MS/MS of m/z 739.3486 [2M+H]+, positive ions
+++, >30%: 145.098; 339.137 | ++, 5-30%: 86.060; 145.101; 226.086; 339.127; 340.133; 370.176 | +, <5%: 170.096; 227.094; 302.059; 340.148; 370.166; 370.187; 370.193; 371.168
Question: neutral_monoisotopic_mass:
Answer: 369.1689
Question: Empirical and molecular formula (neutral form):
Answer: C20H23N3O4
Question: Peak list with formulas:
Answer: 370.176 C20H24N3O4+, 226.086 C14H12NO2+, 145.098 C6H13N2O2+, 86.060 C4H8NO+
Question: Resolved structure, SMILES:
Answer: CNC(=O)C1COCCN1C(=O)CNC(=O)Cc1cccc2ccccc12
Question: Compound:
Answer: N-methyl-4-{2-[2-(naphthalen-1-yl)acetamido]acetyl}morpholine-3-carboxamide
Question: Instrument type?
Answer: Bruker timsTOF Pro 2
Question: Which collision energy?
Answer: 40 eV
